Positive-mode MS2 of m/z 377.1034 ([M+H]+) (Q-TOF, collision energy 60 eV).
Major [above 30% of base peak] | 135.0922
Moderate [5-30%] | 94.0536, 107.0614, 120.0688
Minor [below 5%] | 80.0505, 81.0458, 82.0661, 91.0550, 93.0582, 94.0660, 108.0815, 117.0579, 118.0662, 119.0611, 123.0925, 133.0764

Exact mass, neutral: 376.0954. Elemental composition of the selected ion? C15H17N6O4S+. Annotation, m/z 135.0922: C8H11N2+. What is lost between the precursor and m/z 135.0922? C7H6N4O4S. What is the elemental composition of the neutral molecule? C15H16N6O4S. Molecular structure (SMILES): O=c1[nH]c(=O)c2cc(S(=O)(=O)NCc3cn4c(n3)CCCC4)cnc2[nH]1.
